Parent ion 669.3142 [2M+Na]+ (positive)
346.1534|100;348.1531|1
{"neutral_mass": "323.1634", "formula": "C19H21N3O2", "instrument": "Bruker timsTOF Pro 2", "collision_energy": "stepped 20/40/60 eV", "ccs": "257.8"}
